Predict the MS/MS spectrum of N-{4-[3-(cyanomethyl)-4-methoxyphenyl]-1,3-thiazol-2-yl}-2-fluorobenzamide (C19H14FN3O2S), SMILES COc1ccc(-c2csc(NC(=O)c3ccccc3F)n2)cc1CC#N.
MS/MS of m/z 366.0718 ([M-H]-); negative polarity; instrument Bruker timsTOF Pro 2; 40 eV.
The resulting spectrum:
large (30-100%): 163.0312; 187.0096; 228.0239; 351.0485 | medium (5-30%): 186.0022; 256.0182; 330.0362; 331.0437 | small (0-5%): 95.0313; 115.0302; 157.0418; 201.0137; 202.0348; 255.0101
CCS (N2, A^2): 194.5
